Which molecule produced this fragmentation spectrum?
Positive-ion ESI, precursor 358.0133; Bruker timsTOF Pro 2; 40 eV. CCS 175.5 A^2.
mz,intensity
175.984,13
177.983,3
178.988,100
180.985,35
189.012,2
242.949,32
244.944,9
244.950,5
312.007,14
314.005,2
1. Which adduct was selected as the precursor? [M+H]+
2. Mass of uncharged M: 357.0049
3. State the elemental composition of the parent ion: C12H12ClF3NO4S+
4. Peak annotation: 312.007 C11H10ClF3NO2S+; 242.949 C7H3ClF3O2S+; 178.988 C7H3ClF3+
5. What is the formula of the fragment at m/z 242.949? C7H3ClF3O2S+
6. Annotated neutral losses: CH2O2 (formic acid (or H2O + CO)) to 312.007
7. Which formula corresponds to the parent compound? C12H11ClF3NO4S
8. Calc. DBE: 6
9. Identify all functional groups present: carboxylic acid, sulfonamide, benzene ring, pyrrolidine, trifluoromethyl, aryl chloride
10. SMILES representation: O=C(O)C1CCCN1S(=O)(=O)c1cc(Cl)ccc1C(F)(F)F
